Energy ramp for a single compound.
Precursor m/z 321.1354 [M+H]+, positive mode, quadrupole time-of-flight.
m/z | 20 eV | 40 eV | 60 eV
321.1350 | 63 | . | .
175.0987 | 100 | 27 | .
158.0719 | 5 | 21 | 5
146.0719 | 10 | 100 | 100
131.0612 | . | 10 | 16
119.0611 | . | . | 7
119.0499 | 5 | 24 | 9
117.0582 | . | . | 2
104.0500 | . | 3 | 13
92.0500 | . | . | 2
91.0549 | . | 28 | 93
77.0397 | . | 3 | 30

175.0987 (C9H11N4+) is most intense at low collision energy but is overtaken by 146.0719 (C8H8N3+) at high collision energy.
1. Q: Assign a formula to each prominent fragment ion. 175.0987 C9H11N4+; 158.0719 C9H8N3+; 146.0719 C8H8N3+; 119.0499 C8H7O+; 104.0500 C7H6N+; 91.0549 C7H7+; 77.0397 C6H5+
2. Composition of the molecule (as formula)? C18H16N4O2
3. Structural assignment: O=C(NCc1nncn1-c1ccccc1)C1COc2ccccc21
4. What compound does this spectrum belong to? N-[(4-phenyl-4H-1,2,4-triazol-3-yl)methyl]-2,3-dihydro-1-benzofuran-3-carboxamide
